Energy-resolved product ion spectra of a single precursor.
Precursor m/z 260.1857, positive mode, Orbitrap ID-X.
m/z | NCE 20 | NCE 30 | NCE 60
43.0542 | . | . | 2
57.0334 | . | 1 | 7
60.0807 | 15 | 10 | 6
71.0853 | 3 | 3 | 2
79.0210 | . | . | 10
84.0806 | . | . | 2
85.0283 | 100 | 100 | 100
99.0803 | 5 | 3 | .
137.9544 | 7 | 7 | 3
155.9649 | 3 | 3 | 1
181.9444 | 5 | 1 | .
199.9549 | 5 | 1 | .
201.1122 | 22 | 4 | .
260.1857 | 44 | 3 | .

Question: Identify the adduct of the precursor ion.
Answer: [M]+
Question: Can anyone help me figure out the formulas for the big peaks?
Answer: 201.1122 C10H17O4+; 85.0283 C4H5O2+; 60.0807 C3H10N+
Question: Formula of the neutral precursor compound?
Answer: C13H26NO4+
Question: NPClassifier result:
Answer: Fatty acids / Fatty esters
Question: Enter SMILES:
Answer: CCCCCC(=O)OC(CC(=O)O)C[N+](C)(C)C
Question: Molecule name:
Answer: (R)-3-CARBOXY-2-(HEXANOYLOXY)-N,N,N-TRIMETHYLPROPAN-1-AMINIUM
